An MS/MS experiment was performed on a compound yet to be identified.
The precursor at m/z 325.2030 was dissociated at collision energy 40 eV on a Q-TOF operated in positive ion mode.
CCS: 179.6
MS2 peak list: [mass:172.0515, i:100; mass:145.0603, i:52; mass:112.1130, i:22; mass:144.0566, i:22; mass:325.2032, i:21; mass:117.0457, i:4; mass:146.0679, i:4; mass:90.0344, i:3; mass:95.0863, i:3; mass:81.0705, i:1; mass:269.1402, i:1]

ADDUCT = [M+H]+
NEUTRAL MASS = 324.1950
FORMULA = C19H24N4O
GROUPS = amide, benzene ring, piperidine
SMILES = C=CCC1N(C(=O)c2cccc(-n3cncn3)c2)CCCC1(C)C
